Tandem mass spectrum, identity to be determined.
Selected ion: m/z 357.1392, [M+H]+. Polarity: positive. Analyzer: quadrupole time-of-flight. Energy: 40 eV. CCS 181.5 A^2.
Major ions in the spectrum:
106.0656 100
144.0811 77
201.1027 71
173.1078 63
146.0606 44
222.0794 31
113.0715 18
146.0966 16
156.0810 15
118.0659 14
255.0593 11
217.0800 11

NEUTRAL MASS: 356.1307
PRECURSOR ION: C18H21N4O2S+
FRAGMENTS: 201.1027 C12H13N2O+; 173.1078 C11H13N2+; 146.0606 C9H8NO+; 113.0715 C5H9N2O+; 106.0656 C7H8N+
FORMULA: C18H20N4O2S
RDBE: 11
GROUPS: amide; secondary amine; thioether; benzene ring; pyridine
SMILES: NC(=O)C1(NCC(=O)Nc2cccc(CSc3ccccn3)c2)CC1
